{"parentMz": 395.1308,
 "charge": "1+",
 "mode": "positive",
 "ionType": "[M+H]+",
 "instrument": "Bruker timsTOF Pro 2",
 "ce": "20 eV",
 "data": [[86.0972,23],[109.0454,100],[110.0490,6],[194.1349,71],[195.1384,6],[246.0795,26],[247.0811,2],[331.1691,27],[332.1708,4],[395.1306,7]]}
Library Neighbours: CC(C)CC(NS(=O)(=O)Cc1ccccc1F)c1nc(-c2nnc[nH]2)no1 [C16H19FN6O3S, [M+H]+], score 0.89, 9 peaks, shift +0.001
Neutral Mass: 394.1223
Candidate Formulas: C16H22N6O2S2 (-2.6 ppm), C16H19FN6O3S (+3.0 ppm), C18H25F3O2S2 (-3.3 ppm), C16H27O7PS (+5.1 ppm), C19H18N6O2S (+5.9 ppm); 166 CHNOPSFCl formulas within 10 ppm
Formula: C16H19FN6O3S
Diagnostic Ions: 109.0454 = fluorobenzyl
Groups: sulfonamide, benzene ring, aryl fluoride
Smiles: CC(C)(C)C(NS(=O)(=O)Cc1ccc(F)cc1)c1nc(-c2nnc[nH]2)no1
